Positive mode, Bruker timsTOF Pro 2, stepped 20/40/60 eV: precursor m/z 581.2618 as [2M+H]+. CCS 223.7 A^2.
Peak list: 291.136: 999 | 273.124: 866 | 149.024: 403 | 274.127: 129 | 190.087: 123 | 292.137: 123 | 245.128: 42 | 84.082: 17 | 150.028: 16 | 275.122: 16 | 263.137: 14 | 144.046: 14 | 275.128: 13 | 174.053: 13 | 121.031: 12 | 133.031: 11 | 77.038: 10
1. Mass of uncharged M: 290.1267
2. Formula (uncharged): C15H18N2O4
3. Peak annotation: 291.136 C15H19N2O4+, 273.124 C15H17N2O3+, 149.024 C8H5O3+
4. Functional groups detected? carboxylic acid; amide; lactam; benzene ring
5. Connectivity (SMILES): CCN1CCCN(C(=O)c2cccc(C(=O)O)c2)CC1=O
